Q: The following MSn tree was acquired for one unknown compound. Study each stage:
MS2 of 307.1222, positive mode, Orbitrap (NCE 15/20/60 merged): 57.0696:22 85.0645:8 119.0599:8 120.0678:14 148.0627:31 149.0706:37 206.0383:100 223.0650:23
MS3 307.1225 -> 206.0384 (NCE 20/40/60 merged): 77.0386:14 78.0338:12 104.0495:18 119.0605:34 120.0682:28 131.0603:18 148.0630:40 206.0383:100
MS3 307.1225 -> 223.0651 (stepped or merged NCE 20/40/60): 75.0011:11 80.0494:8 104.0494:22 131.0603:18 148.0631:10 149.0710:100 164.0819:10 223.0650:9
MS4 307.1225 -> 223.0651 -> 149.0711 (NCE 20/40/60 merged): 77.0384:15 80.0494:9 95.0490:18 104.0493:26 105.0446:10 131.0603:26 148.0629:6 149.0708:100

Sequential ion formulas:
C14H19N4O2S+ -(C5H11NO)-> C9H8N3OS+
C14H19N4O2S+ -(C5H8O)-> C9H11N4OS+ -(CH2N2S)-> C8H9N2O+
Q: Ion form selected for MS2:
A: [M+H]+
Q: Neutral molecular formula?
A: C14H18N4O2S
Q: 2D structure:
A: Cc1cc(C)n(NC(=S)NC(=O)CC(C)C)c(=O)c1C#N
